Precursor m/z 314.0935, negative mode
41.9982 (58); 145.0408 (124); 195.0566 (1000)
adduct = [M-H]-
candidate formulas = C19H13N3O2 (0.0 ppm), C9H11F2N9O2 (+1.3 ppm), C16H17ClF3N (+2.0 ppm), C14H16F3N3S (-2.9 ppm); 26 CHNOPSFCl formulas within 5 ppm
formula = C19H13N3O2
smiles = O=C(Nc1nnc(-c2ccccc2)o1)c1ccc2ccccc2c1
instrument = Orbitrap ID-X
collision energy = NCE 60
